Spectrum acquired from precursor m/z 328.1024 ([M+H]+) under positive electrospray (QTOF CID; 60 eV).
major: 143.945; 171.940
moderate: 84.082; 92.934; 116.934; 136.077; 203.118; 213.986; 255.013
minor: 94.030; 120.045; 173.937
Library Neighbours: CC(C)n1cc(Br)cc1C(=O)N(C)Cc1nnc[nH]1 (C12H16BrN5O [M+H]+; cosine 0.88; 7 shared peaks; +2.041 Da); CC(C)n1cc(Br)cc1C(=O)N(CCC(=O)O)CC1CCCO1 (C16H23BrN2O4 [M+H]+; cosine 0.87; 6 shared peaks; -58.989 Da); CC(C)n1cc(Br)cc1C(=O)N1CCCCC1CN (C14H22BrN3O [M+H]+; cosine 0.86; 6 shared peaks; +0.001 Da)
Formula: C14H22BrN3O
Fragments: 213.986 C8H9BrNO+; 203.118 C12H15N2O+; 171.940 C5H3BrNO+; 143.945 C4H3BrN+; 84.082 C5H10N+
Smiles: C1CCC(CNC)N1C(=O)c1cc(Br)cn1C(C)C
